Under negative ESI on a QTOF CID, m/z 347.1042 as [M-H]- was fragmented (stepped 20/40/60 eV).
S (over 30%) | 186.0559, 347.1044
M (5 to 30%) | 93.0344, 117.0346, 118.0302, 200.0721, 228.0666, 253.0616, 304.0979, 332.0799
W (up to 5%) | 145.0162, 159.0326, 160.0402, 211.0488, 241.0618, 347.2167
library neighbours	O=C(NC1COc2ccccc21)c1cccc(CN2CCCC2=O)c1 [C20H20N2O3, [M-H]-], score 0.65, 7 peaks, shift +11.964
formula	C20H16N2O4
fragments	332.0799 C19H12N2O4-; 304.0979 C19H14NO3-; 228.0666 C13H10NO3-; 186.0559 C11H8NO2-; 118.0302 C7H4NO-
neutral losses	CHNO (isocyanic acid) to 304.0979
smiles	c1ccc2c(c1)OCC2NC(=O)c1ccc2c(c1)C(=O)N(C1CC1)C2=O
